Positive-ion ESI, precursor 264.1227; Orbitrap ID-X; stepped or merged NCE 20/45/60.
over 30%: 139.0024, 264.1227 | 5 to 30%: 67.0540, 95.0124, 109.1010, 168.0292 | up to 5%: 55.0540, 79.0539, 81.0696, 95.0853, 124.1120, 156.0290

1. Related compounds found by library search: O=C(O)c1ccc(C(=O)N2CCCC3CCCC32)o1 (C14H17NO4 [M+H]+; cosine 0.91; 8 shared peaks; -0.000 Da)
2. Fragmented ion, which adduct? [M+H]+
3. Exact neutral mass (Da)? 263.1158
4. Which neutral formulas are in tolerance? C12H19F2NOS (-0.4 ppm), C14H17NO4 (-1.3 ppm), C8H18N5O3P (+2.7 ppm), C9H17F4NO3 (+3.7 ppm), C7H17N7O2S (-3.9 ppm); 8 CHNOPSFCl formulas within 5 ppm
5. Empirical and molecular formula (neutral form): C14H17NO4
6. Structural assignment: O=C(O)c1ccc(C(=O)N2CC3CCCCC3C2)o1
